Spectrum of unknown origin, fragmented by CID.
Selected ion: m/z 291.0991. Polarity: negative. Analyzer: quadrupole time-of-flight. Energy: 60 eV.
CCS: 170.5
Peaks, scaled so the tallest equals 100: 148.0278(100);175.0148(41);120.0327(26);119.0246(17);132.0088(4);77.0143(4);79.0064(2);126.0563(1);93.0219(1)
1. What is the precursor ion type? [M-H]-
2. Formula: C14H16N2O5
3. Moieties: carboxylic acid, amide, benzene ring
4. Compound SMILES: Cn1c(=O)oc2cc(NC(=O)CC(C)(C)C(=O)O)ccc21
